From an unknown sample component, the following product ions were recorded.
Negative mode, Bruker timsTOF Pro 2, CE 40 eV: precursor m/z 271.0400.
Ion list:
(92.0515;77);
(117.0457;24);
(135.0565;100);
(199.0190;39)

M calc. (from [M-H]-): 271.0400 + 1.0073 = 272.0473 Da
Elemental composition C10H12N2O5S (+2.1 ppm, RDBE 6), picked from 46 formulas within 10 ppm.
The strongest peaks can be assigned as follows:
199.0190 C7H7N2O3S-, loss of C3H4O2
92.0515 C6H6N-, loss of C4H5NO5S
Putative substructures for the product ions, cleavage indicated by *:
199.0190 *NS(=O)(=O)c1ccc(C(N)=O)cc1
Formula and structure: C10H12N2O5S; NC(=O)c1ccc(S(=O)(=O)NCCC(=O)O)cc1
